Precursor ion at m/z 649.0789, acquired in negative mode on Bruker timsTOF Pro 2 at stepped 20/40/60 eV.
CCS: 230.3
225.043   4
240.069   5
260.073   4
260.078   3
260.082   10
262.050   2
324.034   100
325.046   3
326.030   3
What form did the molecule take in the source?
[2M-H]-
Neutral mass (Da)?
325.0420
Suggest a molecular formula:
C14H12FNO5S
Which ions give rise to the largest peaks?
324.034 C14H11FNO5S-
Identify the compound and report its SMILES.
COC(=O)c1ccc(S(=O)(=O)Nc2cc(O)cc(F)c2)cc1
